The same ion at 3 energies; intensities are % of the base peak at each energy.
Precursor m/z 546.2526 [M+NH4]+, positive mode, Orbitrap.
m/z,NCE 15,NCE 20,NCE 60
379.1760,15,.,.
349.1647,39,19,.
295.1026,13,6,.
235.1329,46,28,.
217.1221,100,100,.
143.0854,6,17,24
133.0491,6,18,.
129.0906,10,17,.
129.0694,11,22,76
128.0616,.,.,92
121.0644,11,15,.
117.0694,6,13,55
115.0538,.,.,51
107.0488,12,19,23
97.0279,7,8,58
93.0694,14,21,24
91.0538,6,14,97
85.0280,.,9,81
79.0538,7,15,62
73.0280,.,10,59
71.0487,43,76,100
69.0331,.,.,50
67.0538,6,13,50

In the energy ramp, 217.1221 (C14H17O2+) starts as the base peak and 71.0487 (C4H7O+) ends as it.
Main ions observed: 349.1647 C19H25O6+; 295.1026 C11H19O9+; 235.1329 C14H19O3+; 217.1221 C14H17O2+; 143.0854 C11H11+; 133.0491 C5H9O4+; 129.0906 C7H13O2+; 129.0694 C10H9+. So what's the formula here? C25H36O12. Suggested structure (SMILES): OCC=CC#CC#CC=CCCC(CCO)OC1OC(CO)C(O)C(O)C1OC1OCC(O)C(O)C1O. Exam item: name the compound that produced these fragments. Coreoside b.
